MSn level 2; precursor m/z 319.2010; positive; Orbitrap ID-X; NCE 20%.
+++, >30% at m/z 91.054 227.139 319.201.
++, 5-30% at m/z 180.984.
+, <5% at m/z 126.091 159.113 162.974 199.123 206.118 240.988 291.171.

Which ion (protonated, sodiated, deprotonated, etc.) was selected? [M+H]+. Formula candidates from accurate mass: C16H28F2N2S (-1.3 ppm), C12H27N6O2P (+1.3 ppm), C18H26N2O3 (-1.9 ppm), C11H23FN8O2 (+2.9 ppm), C11H26N8OS (-4.1 ppm); 9 CHNOPSFCl formulas within 5 ppm. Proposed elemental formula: C18H26N2O3. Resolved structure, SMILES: O=C(COCc1ccccc1)N1CCCN(C2CCOC2)CC1. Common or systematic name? 2-(benzyloxy)-1-[4-(oxolan-3-yl)-1,4-diazepan-1-yl]ethan-1-one.
